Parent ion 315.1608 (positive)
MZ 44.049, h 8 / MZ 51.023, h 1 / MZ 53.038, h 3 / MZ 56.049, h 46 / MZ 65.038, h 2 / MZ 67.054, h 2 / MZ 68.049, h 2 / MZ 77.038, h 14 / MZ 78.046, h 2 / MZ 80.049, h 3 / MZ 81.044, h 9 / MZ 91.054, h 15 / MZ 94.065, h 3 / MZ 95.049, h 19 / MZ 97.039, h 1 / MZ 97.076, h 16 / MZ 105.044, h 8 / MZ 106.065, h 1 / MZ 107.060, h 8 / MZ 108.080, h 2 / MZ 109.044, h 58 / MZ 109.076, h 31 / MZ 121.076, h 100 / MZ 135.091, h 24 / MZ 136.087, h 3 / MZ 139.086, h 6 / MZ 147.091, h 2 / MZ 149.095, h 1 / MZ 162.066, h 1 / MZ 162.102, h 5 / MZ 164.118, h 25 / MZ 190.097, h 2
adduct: [M+H]+
formula: C17H19FN4O
fragments: 164.118 C9H14N3+; 121.076 C7H9N2+; 109.076 C6H9N2+; 109.044 C7H6F+; 56.049 C3H6N+
diagnostic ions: 109.044 = fluorobenzyl; 91.054 = benzyl/tropylium; 77.038 = phenyl
smiles: O=C(NCc1ccc(F)cc1)N1CCn2nc(C3CC3)cc2C1
instrument: Orbitrap ID-X
collision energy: NCE 60
